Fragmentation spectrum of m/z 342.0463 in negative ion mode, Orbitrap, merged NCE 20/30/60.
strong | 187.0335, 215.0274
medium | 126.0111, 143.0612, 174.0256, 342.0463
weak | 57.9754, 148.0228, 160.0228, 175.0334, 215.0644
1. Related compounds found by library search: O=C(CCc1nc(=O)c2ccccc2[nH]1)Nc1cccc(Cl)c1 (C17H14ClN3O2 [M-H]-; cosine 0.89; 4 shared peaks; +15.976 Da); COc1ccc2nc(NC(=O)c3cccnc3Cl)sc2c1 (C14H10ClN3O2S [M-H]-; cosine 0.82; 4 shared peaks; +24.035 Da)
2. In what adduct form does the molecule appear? [M-H]-
3. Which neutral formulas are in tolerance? C15H10FN5O2S (-1.0 ppm), C9H18ClN5O3S2 (-1.1 ppm), C9H9F4N5O5 (-1.2 ppm), C17H14ClN3OS (-3.0 ppm), C10H19ClN3O4PS (+3.9 ppm); 48 CHNOPSFCl formulas within 5 ppm
4. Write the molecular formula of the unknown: C17H14ClN3OS
5. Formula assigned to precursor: C17H13ClN3OS-
6. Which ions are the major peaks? 187.0335 C10H7N2S-; 175.0334 C9H7N2S-; 174.0256 C9H6N2S-; 143.0612 C9H7N2-; 126.0111 C6H5ClN-; 57.9754 CNS-
7. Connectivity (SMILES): O=C(CSc1ncc(-c2ccccc2)[nH]1)Nc1cccc(Cl)c1
